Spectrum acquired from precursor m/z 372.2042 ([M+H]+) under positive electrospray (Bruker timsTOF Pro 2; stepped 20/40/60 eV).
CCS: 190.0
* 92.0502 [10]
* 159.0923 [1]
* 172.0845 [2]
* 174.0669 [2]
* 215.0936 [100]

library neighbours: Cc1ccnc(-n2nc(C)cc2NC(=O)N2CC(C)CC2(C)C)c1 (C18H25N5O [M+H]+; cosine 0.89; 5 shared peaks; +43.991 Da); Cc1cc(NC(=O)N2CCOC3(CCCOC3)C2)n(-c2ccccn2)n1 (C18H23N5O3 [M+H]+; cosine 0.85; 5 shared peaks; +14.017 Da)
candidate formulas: C19H25N5O3 (+3.2 ppm), C17H22FN9 (-3.5 ppm), C16H29N5O3S (-5.9 ppm), C12H30N5O6P (+9.6 ppm); 49 CHNOPSFCl formulas within 10 ppm
formula: C19H25N5O3
smiles: Cc1ccnc(-n2nc(C)cc2NC(=O)N2CCOC3(CCCOC3)C2)c1
